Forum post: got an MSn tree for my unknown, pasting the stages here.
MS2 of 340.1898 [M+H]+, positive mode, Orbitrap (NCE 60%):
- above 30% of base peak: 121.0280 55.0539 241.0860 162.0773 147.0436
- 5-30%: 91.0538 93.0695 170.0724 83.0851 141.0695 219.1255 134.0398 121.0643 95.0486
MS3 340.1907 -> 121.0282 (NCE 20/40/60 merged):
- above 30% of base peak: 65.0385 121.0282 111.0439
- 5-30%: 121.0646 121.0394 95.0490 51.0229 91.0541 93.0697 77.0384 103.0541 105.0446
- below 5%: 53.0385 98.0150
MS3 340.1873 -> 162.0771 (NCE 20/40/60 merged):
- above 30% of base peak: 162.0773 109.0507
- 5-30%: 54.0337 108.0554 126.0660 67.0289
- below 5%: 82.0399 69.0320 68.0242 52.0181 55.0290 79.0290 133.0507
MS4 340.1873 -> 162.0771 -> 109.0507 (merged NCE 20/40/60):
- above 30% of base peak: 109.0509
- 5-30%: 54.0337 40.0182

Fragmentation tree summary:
C21H26NO3+ -(C14H21NO)-> C7H5O2+
formula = C21H25NO3
smiles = CC1CCN(C(=O)c2cccc(OCCOc3ccccc3)c2)CC1
